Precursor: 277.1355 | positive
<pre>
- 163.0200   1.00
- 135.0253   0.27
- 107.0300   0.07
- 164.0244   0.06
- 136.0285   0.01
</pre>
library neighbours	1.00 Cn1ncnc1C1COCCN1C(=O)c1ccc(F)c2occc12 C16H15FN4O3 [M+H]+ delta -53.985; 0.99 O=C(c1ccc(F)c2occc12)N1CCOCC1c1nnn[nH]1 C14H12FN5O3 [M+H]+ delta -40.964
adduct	[M+H]+
formula	C15H17FN2O2
smiles	CNC1CCN(C(=O)c2ccc(F)c3occc23)CC1
instrument	Bruker timsTOF Pro 2
collision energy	40 eV
ccs	161.7
